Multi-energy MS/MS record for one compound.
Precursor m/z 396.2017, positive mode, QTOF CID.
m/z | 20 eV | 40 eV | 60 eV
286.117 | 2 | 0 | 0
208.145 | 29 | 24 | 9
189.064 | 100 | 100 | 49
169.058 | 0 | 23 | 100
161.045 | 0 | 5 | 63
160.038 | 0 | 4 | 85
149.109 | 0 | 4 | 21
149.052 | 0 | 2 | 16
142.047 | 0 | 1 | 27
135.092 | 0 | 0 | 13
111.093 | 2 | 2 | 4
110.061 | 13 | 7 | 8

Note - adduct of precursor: [M+H]+
Which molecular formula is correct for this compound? C19H24F3N5O
Annotated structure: Cc1nn(C)c(C)c1C1C(CNCc2ncccc2C(F)(F)F)CC(=O)N1C
